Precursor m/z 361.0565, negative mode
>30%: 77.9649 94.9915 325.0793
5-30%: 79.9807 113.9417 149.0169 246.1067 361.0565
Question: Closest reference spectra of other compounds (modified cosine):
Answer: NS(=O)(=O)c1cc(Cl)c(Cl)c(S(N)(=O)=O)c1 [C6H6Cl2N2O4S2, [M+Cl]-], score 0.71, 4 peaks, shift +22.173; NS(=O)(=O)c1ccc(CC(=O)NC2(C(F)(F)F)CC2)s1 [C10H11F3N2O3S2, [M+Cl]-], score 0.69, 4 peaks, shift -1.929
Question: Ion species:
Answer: [M+Cl]-
Question: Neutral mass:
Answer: 326.0871
Question: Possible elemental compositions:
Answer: C13H18N4O2S2 (-0.1 ppm), C13H24ClO3PS (-0.4 ppm), C12H20ClFN2O3S (+1.2 ppm), C12H22O6S2 (+4.0 ppm), C15H19ClN2O2S (+4.7 ppm); 41 CHNOPSFCl formulas within 5 ppm
Question: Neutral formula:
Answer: C13H18N4O2S2
Question: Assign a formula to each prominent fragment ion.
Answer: 325.0793 C13H17N4O2S2-, 246.1067 C13H16N3S-, 94.9915 H3N2O2S-, 79.9807 H2NO2S-, 77.9649 NO2S-
Question: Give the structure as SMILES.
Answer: NS(=O)(=O)NCC1CCCN(c2nc3ccccc3s2)C1
Question: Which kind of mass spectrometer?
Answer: Orbitrap ID-X
Question: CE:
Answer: stepped or merged NCE 15/20/60
